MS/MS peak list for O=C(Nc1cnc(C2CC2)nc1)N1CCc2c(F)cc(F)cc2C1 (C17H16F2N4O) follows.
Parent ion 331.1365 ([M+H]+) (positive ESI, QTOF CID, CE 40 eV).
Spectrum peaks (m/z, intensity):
107.061:2 134.036:17[C6H4N3O+] 162.067:100[C8H8N3O+]
